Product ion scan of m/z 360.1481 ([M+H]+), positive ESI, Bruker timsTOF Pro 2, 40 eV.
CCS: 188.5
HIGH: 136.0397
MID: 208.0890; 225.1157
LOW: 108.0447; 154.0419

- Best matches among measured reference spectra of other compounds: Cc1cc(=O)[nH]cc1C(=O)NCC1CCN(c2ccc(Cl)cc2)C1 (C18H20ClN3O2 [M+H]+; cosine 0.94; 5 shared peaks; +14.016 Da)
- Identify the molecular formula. C19H22ClN3O2
- Can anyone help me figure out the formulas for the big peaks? 225.1157 C12H18ClN2+; 208.0890 C12H15ClN+; 136.0397 C7H6NO2+
- Title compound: N-{[1-(5-chloro-2-methylphenyl)pyrrolidin-3-yl]methyl}-4-methyl-6-oxo-1,6-dihydropyridine-3-carboxamide
- Structure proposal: c1(=O)cc(C)c(C(=O)NCC2CCN(c3cc(Cl)ccc3C)C2)c[nH]1
